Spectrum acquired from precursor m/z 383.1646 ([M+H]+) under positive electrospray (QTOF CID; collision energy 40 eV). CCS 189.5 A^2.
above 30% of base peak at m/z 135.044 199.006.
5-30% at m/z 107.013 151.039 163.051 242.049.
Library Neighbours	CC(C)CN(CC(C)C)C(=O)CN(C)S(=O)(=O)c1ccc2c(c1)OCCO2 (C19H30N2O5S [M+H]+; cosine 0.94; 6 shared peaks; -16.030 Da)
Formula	C18H26N2O5S
Precursor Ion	C18H27N2O5S+
Smiles	CCC1CCCCN1C(=O)CN(C)S(=O)(=O)c1ccc2c(c1)OCCO2
Name	N-[2-(2-ethylpiperidin-1-yl)-2-oxoethyl]-N-methyl-2,3-dihydro-1,4-benzodioxine-6-sulfonamide
